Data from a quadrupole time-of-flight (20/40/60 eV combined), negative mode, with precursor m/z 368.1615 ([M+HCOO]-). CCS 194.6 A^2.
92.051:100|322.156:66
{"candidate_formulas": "C19H21N3O2 (-0.2 ppm), C14H24F3N3S (-3.1 ppm), C14H21F4N3O (+3.8 ppm), C18H26ClNO2 (-5.9 ppm), C17H20F3N3 (+7.3 ppm); 28 CHNOPSFCl formulas within 10 ppm", "formula": "C19H21N3O2", "fragments": "322.156 C19H20N3O2-, 92.051 C6H6N-", "smiles": "O=C(Cc1ccncc1)NC1CCN(Cc2ccc(C)cc2)C1=O"}
